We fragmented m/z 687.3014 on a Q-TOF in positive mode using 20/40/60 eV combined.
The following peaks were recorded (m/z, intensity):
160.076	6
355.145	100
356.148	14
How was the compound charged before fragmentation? [2M+Na]+. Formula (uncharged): C18H24N2O2S. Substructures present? sulfone, benzene ring, pyrazole. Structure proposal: O=S(=O)(CCCC1CCCC1)Cc1ccn(-c2ccccc2)n1.
